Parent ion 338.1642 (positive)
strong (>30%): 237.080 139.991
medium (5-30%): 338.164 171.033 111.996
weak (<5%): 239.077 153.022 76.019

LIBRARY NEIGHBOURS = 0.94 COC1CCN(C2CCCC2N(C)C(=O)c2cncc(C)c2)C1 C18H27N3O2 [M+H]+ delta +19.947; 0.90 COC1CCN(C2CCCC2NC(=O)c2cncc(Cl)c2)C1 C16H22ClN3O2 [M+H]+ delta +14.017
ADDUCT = [M+H]+
NEUTRAL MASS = 337.1557
CANDIDATE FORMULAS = C9H22F3N5O5 (-1.1 ppm), C17H24ClN3O2 (+3.6 ppm), C14H25ClF5N (-7.8 ppm), C22H24ClN (-8.3 ppm), C11H23N5O7 (-8.4 ppm); 38 CHNOPSFCl formulas within 10 ppm
FORMULA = C17H24ClN3O2
SMILES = c1(Cl)cncc(C(=O)N(C)C2CCCC2N2CCC(OC)C2)c1
INSTRUMENT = Bruker timsTOF Pro 2
COLLISION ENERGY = 20/40/60 eV combined
CCS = 182.3
